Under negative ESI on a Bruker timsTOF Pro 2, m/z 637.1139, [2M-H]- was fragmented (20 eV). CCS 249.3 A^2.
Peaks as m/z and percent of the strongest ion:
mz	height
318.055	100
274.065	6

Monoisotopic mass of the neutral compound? 319.0611. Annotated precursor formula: C32H27Cl2N2O8-. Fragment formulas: 318.055 C16H13ClNO4-; 274.065 C15H13ClNO2-. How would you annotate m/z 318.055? C16H13ClNO4-. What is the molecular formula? C16H14ClNO4. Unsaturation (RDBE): 10. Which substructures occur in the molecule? carboxylic acid, amide, benzene ring, furan, aryl chloride. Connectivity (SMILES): O=C(O)c1coc(C(=O)NCC2(c3ccccc3Cl)CC2)c1.
